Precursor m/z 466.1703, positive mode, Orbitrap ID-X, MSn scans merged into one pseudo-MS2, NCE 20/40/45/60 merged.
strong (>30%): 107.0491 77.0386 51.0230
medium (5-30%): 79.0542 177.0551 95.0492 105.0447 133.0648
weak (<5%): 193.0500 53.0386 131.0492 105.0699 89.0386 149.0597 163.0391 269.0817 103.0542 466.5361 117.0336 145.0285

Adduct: [M+NH4]+
Formula: C22H24O10
Class: Organic oxygen compounds > Organooxygen compounds > Carbohydrates and carbohydrate conjugates
Name: populoside
Smiles: O=C(C=Cc1ccc(O)c(O)c1)OCc1ccccc1OC1OC(CO)C(O)C(O)C1O
